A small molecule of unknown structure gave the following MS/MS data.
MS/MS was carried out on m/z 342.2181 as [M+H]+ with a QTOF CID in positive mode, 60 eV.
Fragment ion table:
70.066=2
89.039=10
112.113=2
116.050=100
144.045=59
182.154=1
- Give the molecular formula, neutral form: C20H27N3O2
- Which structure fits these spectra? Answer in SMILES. CC1CN(CC2CCCO2)CCC1NC(=O)c1ccc2cc[nH]c2c1
